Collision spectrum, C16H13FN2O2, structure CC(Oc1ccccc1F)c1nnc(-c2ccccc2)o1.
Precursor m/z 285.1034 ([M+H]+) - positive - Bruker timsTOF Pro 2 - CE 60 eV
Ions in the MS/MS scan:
DOMINANT (>30%): 77.039 [C6H5+], 91.042, 105.034, 118.053 | INTERMEDIATE (5-30%): 91.055 [C7H7+], 95.030 [C6H4F+], 103.042, 104.050, 115.055, 117.070, 130.066, 173.072
